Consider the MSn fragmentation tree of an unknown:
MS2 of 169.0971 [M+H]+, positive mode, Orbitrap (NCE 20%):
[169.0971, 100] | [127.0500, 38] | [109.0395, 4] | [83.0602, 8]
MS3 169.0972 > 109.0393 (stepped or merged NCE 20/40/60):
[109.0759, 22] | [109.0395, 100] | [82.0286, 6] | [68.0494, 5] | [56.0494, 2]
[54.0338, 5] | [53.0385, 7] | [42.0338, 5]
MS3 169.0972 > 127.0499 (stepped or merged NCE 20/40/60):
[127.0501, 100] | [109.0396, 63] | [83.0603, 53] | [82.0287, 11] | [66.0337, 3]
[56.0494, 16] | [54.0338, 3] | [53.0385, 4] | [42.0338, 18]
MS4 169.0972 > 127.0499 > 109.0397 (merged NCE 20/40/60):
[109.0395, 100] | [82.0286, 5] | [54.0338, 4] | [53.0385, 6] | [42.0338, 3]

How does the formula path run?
C8H13N2O2+ -(C3H8O)-> C5H5N2O+
C8H13N2O2+ -(C3H6)-> C5H7N2O2+ -(H2O)-> C5H5N2O+
FORMULA: C8H12N2O2
SMILES: CC(C)c1nn(C)cc1C(=O)O
NAME: 1-methyl-3-(propan-2-yl)-1H-pyrazole-4-carboxylic acid
